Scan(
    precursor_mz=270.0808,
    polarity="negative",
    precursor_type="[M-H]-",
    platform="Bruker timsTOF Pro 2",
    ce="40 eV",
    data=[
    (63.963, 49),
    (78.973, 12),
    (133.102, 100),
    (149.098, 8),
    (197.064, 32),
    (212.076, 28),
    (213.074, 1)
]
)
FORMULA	C12H17NO4S
FRAGMENTS	212.076 C10H14NO2S-; 197.064 C10H13O2S-; 133.102 C10H13-; 78.973 HNO2S-; 63.963 O2S-
SMILES	N(CC(=O)O)S(=O)(=O)c1c(C)c(C)cc(C)c1C
NAME	2-(2,3,5,6-tetramethylbenzenesulfonamido)acetic acid
